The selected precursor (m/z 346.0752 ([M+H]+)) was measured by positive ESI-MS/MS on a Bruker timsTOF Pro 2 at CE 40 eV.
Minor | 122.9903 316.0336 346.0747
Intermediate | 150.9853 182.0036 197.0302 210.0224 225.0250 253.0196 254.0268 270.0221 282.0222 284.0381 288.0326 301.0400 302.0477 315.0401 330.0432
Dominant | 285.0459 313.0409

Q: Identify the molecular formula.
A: C17H15NO5S
Q: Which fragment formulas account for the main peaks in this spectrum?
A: 330.0432 C16H12NO5S+, 313.0409 C16H11NO4S+, 302.0477 C15H12NO4S+, 301.0400 C15H11NO4S+, 288.0326 C14H10NO4S+, 285.0459 C15H11NO3S+, 284.0381 C15H10NO3S+, 210.0224 C9H8NO3S+
Q: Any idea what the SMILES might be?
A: COC(=O)c1coc(-c2csc(-c3cccc(OC)c3OC)n2)c1
